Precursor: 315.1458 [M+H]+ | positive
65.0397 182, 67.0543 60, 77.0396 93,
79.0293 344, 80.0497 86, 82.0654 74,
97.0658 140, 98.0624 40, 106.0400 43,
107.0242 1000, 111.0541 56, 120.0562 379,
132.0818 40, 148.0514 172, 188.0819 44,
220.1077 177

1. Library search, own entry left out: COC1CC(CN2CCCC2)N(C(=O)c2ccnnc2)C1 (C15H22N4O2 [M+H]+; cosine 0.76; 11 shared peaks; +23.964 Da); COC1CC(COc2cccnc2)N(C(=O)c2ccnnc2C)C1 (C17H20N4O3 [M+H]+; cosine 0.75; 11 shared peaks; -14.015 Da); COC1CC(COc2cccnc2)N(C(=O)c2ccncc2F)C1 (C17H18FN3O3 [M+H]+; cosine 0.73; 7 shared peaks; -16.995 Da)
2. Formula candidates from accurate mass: C16H18N4O3 (+2.0 ppm), C14H15FN8 (-5.9 ppm), C10H23ClN4O5 (+9.0 ppm), C14H28Cl2O3 (-9.6 ppm); 41 CHNOPSFCl formulas within 10 ppm
3. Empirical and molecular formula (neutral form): C16H18N4O3
4. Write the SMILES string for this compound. COC1CC(COc2cccnc2)N(C(=O)c2ccnnc2)C1
5. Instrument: Bruker timsTOF Pro 2
6. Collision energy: 60 eV
7. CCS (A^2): 179.8
